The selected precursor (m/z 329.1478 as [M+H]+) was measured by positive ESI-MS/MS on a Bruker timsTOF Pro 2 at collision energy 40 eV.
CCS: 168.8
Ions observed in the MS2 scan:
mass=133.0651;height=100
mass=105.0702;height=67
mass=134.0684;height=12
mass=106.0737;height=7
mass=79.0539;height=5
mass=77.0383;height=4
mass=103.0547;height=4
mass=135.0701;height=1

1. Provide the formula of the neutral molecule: C16H19F3N2O2
2. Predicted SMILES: Cc1cccc(C)c1C(=O)N(C)C1CCN(CC(F)(F)F)C1=O
